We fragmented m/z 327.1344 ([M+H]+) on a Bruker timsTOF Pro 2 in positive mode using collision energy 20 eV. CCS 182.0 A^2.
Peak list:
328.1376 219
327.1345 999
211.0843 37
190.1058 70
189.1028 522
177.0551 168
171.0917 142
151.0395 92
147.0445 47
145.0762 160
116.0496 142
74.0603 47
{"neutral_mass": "326.1267", "precursor_ion": "C18H19N2O4+", "fragments": "189.1028 C11H13N2O+, 177.0551 C10H9O3+, 145.0762 C9H9N2+", "formula": "C18H18N2O4", "rdbe": "11", "groups": "alcohol; secondary amine; nitrile; benzene ring", "smiles": "N#Cc1ccc(CNCC(O)COc2ccc3c(c2)OCO3)cc1"}
